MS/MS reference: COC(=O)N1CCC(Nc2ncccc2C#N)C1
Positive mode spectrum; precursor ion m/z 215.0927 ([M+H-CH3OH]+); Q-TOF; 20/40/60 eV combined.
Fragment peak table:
- High [>30%]: 215.0930 [C11H11N4O+], 144.0559 [C8H6N3+], 103.0293 [C6H3N2+]
- Mid [5-30%]: 132.0560 [C7H6N3+], 172.0870 [C10H10N3+], 187.0624 [C9H7N4O+], 76.0183 [C5H2N+], 158.0711 [C9H8N3+]
CCS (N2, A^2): 146.8
